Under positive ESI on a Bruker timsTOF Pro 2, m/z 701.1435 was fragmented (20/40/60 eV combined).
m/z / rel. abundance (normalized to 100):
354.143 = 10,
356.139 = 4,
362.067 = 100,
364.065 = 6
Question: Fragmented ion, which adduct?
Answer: [2M+Na]+
Question: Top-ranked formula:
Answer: C15H17NO6S
Question: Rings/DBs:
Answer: 8
